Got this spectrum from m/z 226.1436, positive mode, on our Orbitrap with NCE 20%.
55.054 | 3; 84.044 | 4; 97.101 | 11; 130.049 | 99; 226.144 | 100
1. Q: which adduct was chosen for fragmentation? [M+H]+
2. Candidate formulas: C10H21F2NS (+0.2 ppm), C12H19NO3 (-0.8 ppm), C7H20ClN5O (+3.0 ppm); 4 CHNOPSFCl formulas within 5 ppm
3. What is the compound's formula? C12H19NO3
4. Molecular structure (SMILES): CC1CCC(N2CC(C(=O)O)CC2=O)CC1
